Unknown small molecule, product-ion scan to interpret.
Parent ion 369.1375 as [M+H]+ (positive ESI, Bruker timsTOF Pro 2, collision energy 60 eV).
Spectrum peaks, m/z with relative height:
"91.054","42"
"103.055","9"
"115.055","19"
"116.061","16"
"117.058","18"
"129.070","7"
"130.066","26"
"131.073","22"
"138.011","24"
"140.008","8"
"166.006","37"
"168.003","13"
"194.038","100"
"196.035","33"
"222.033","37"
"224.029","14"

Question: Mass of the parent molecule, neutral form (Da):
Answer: 368.1292
Question: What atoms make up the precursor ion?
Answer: C21H22ClN2O2+
Question: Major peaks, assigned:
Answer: 222.033 C11H9ClNO2+, 194.038 C10H9ClNO+, 166.006 C8H5ClNO+, 138.011 C7H5ClN+, 131.073 C9H9N+, 130.066 C9H8N+, 115.055 C9H7+, 91.054 C7H7+
Question: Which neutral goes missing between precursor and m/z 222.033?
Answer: C10H13N
Question: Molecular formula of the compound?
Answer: C21H21ClN2O2
Question: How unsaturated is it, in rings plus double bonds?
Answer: 12
Question: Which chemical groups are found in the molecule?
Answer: amide, lactam, benzene ring, pyrrolidine, aryl chloride
Question: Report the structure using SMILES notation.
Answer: O=C(c1cc(N2CCCC2=O)ccc1Cl)N1CCC(c2ccccc2)C1
